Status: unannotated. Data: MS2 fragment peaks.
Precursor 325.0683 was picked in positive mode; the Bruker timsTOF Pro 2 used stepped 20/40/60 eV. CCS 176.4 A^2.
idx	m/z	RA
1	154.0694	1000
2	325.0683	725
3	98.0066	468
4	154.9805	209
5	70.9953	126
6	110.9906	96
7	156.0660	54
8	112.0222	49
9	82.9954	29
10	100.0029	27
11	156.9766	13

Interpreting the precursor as [M+H]+ gives M = 325.0683 - 1.0073, i.e. 324.0610 Da.
Accurate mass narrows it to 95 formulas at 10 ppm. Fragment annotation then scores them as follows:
C11H17FN2O4S2 -1.1 ppm, 100%
C9H11F3N6O2S -1.9 ppm, 100%
C14H16N2O3S2 +2.4 ppm, 100%
C10H12F3N4O3P +3.4 ppm, 100%
Fragment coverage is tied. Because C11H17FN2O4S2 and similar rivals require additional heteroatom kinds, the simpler C14H16N2O3S2 is chosen (+2.4 ppm; RDBE 8).
Subformula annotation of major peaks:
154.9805 C6H3O3S+, loss of C8H14N2S
154.0694 C8H12NS+, loss of C6H5NO3S
112.0222 C5H6NS+, loss of C9H11NO3S
110.9906 C5H3OS+, loss of C9H14N2O2S
98.0066 C4H4NS+, loss of C10H13NO3S
Formula C14H16N2O3S2 - structure CC(C)(C)c1nc(CNC(=O)c2ccc(C(=O)O)s2)cs1.
